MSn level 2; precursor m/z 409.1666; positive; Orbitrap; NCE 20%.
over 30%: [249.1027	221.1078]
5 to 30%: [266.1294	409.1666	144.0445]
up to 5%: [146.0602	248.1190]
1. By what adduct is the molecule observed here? [M+H]+
2. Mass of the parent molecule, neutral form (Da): 408.1586
3. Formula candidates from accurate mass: C18H20N10S (0.0 ppm), C25H20N4O2 (+1.7 ppm), C17H21F5N4O2 (+2.1 ppm), C16H32Cl2F2N2OS (+3.1 ppm), C22H24ClF3N2 (+3.2 ppm); 76 CHNOPSFCl formulas within 5 ppm
4. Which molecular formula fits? C25H20N4O2
5. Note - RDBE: 18
6. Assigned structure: CN1C(=O)C(NC(=O)c2cc3ccccc3[nH]2)N=C(c2ccccc2)c2ccccc21
7. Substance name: Devazepide
